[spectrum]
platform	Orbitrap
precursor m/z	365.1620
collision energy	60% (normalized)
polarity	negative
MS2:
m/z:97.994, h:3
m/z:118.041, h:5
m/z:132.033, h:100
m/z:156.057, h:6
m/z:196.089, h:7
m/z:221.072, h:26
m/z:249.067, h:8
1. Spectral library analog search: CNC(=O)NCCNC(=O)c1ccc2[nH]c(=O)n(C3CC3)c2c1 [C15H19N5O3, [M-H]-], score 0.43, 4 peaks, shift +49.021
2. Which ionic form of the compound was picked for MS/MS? [M-H]-
3. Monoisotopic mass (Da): 366.1692
4. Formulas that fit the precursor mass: C20H22N4O3 (+0.2 ppm), C14H28Cl2N6O (-2.4 ppm), C19H26O7 (+3.9 ppm); 33 CHNOPSFCl formulas within 5 ppm
5. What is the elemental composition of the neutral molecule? C20H22N4O3
6. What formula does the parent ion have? C20H21N4O3-
7. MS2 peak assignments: 249.067 C15H9N2O2-; 196.089 C12H10N3-; 156.057 C9H6N3-; 132.033 C7H4N2O-
